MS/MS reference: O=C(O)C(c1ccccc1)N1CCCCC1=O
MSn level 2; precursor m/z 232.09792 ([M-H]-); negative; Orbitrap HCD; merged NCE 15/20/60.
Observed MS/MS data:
M/Z,I
81.03409,24
83.04986,100
186.09216,3
188.10772,88
232.09756,3
